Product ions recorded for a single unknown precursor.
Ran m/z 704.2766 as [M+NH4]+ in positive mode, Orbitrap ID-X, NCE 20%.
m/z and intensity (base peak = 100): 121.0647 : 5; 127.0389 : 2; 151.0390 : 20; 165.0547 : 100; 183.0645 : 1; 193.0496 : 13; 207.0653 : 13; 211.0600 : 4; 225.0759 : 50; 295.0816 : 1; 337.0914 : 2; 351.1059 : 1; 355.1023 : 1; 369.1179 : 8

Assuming [M+NH4]+, subtracting the adduct gives 704.2766 - 18.0338 = 686.2428 Da for the neutral.
583 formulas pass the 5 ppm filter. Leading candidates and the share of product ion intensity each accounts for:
C26H39FN10O7S2 -0.1 ppm, 100%
C27H39ClN8O11 +0.1 ppm, 100%
C26H39N8O12P +0.4 ppm, 100%
C31H42O17 +0.8 ppm, 99%
Tie-break: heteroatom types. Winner C31H42O17 (+0.8 ppm, RDBE 11); runner-up C27H39ClN8O11 needs more element kinds.
Candidate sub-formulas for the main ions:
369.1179 C17H21O9+, loss of C14H25NO8
225.0759 C11H13O5+, loss of C20H33NO12
207.0653 C11H11O4+, loss of C20H35NO13
193.0496 C10H9O4+, loss of C21H37NO13
165.0547 C9H9O3+, loss of C22H37NO14
151.0390 C8H7O3+, loss of C23H39NO14
121.0647 C8H9O+, loss of C23H37NO16
Each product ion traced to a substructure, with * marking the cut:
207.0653 *C(=O)CC1C(C(=O)OC)=COC(*)C1=CC
121.0647 *CCc1ccc(O)cc1
Matched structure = Nuezhenide, C31H42O17, CC=C1C(OC2OC(CO)C(O)C(O)C2O)OC=C(C(=O)OC)C1CC(=O)OCC1OC(OCCc2ccc(O)cc2)C(O)C(O)C1O
Which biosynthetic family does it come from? Terpenoids / Monoterpenoids / Secoiridoid monoterpenoids
